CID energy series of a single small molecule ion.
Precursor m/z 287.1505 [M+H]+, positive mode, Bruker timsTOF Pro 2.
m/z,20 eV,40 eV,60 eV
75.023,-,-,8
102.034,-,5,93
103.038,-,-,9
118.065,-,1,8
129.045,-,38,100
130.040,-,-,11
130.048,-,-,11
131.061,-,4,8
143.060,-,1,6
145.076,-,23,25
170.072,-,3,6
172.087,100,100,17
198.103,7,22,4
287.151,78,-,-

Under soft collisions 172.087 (C10H10N3+) leads; under hard collisions 129.045 (C8H5N2+) leads.
What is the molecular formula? C15H18N4O2
What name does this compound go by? methyl 2-[4-(quinoxalin-2-yl)piperazin-1-yl]acetate
Compound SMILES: C1CN(c2cnc3ccccc3n2)CCN1CC(=O)OC
